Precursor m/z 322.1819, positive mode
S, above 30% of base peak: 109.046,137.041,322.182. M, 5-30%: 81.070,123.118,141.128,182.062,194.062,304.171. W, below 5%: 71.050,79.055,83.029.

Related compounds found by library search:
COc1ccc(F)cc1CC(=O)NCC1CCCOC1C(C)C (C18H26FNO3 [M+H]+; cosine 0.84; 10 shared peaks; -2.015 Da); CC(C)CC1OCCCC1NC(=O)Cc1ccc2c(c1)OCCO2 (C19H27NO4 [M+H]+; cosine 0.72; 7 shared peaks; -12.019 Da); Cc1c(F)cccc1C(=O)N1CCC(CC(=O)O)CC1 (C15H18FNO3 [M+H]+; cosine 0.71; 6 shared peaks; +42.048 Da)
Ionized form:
[M+H]+
Based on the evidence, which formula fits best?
C18H24FNO3
Formula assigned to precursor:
C18H25FNO3+
Annotate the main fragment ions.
194.062 C10H9FNO2+; 182.062 C9H9FNO2+; 137.041 C8H6FO+; 123.118 C9H15+; 109.046 C7H6F+
Neutral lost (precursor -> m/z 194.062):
C8H16O
Assigned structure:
CC(C)(CNC(=O)C1Cc2cc(F)ccc2O1)C1CCCCO1
Putative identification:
5-fluoro-N-[2-methyl-2-(oxan-2-yl)propyl]-2,3-dihydro-1-benzofuran-2-carboxamide
Which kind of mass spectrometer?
Bruker timsTOF Pro 2
CE:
20/40/60 eV combined
CCS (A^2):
175.4
